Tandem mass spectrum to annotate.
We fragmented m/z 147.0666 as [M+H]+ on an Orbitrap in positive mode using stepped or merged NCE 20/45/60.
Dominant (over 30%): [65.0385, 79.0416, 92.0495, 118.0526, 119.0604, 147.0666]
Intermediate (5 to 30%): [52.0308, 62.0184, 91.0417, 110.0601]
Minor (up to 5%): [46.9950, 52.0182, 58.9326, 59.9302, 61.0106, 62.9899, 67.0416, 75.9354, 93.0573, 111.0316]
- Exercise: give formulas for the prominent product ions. 79.0416 C5H5N+
- What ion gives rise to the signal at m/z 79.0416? C5H5N+
- What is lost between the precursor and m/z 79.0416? C2H2N3
- So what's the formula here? C7H6N4
- Which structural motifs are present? pyridine
- Structural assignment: c1ncccc1-c1cn[nH]n1
